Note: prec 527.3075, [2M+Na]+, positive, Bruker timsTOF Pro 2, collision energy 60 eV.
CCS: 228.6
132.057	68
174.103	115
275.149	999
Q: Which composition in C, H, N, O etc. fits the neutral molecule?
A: C12H20N4O2
Q: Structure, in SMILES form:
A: CCC1OCCCC1C(=O)NCc1ncn(C)n1
